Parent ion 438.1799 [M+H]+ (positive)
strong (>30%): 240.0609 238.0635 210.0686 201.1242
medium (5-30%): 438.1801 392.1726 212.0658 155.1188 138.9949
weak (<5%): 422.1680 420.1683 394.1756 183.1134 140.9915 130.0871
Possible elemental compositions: C12H30ClFN7O5P (+1.7 ppm), C21H28ClN3O5 (+2.0 ppm), C25H28NO4P (-6.8 ppm), C15H27N5O10 (-7.2 ppm), C11H23F4N9O5 (-7.3 ppm); 173 CHNOPSFCl formulas within 10 ppm. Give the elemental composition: C21H28ClN3O5. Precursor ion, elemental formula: C21H29ClN3O5+. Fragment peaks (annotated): 238.0635 C12H13ClNO2+; 210.0686 C11H13ClNO+; 201.1242 C9H17N2O3+. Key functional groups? carboxylic acid, amide, lactam, benzene ring, aryl chloride. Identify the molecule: 2-(3-{2-[(2-chlorophenyl)formamido]-3-methylbutanamido}-2-oxopyrrolidin-1-yl)-3-methylbutanoic acid. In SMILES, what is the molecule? CC(C)C(NC(=O)c1ccccc1Cl)C(=O)NC1CCN(C(C(=O)O)C(C)C)C1=O. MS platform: Bruker timsTOF Pro 2. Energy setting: 20 eV. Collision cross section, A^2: 204.4.
